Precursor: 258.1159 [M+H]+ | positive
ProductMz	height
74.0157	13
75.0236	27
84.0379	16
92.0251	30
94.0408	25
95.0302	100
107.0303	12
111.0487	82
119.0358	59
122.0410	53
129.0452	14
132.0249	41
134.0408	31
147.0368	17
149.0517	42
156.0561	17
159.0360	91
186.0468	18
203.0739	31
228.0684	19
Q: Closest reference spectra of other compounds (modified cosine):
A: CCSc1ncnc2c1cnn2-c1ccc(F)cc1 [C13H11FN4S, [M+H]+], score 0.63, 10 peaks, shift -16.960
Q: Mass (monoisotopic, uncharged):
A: 257.1077
Q: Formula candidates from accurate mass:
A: C12H19NO3S (+0.2 ppm), C13H12FN5 (+3.7 ppm), C9H20FNO4S (-4.2 ppm), C9H18ClF2N3O (-7.9 ppm), C10H16FN5S (-9.4 ppm); 17 CHNOPSFCl formulas within 10 ppm
Q: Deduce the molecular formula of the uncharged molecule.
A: C13H12FN5
Q: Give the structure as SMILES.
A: CCn1cnc2c(Nc3ccc(F)cc3)ncnc21
Q: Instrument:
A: Bruker timsTOF Pro 2
Q: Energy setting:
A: 60 eV
Q: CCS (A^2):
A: 157.3
